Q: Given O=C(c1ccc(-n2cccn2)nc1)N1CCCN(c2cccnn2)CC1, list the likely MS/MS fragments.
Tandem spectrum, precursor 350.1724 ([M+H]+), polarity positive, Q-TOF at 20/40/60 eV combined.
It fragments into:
350.173 70
172.051 100
144.056 26
117.045 32
90.034 7
